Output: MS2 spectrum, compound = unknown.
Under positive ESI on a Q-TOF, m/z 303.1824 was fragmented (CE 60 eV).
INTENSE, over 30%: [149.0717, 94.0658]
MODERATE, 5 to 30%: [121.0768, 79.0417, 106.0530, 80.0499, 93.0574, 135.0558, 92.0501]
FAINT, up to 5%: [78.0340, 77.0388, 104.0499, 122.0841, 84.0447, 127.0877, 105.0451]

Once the [M+H]+ adduct is accounted for, M = 303.1824 - 1.0073 = 302.1751 Da.
My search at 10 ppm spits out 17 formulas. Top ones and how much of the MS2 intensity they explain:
C9H22N10S +0.5 ppm, 56%
C16H22N4O2 +2.8 ppm, 100%
C11H23ClN8 +5.6 ppm, 96%
C9H19FN10O +7.9 ppm, 100%
C11H20F2N8 -9.2 ppm, 56%
Result: C16H22N4O2 (+2.8 ppm, RDBE 8). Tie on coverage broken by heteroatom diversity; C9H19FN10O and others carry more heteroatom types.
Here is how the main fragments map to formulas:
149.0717 C8H9N2O+, loss of C8H14N2O
121.0768 C7H9N2+, loss of C9H14N2O2
106.0530 C6H6N2+, loss of C10H17N2O2
94.0658 C6H8N+, loss of C10H15N3O2
79.0417 C5H5N+, loss of C11H18N3O2
Verdict: 7-[6-(dimethylamino)pyridine-3-carbonyl]-2,7-diazaspiro[4.5]decan-3-one, formula C16H22N4O2, SMILES C1CCN(C(=O)c2ccc(N(C)C)nc2)CC12CNC(=O)C2.
